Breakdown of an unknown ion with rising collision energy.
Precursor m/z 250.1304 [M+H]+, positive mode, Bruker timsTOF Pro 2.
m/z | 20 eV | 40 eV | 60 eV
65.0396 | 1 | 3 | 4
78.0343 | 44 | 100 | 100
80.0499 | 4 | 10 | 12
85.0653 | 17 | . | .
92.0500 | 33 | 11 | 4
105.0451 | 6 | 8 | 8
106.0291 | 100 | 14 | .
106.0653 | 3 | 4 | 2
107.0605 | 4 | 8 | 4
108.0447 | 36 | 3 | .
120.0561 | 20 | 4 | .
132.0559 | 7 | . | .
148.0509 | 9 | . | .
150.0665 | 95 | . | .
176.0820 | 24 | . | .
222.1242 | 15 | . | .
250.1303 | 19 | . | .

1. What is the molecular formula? C11H15N5O2
2. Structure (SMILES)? c1ccc(-c2nnnn2CC(O)COCC)nc1
3. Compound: 1-ethoxy-3-[5-(pyridin-2-yl)-1H-1,2,3,4-tetrazol-1-yl]propan-2-ol
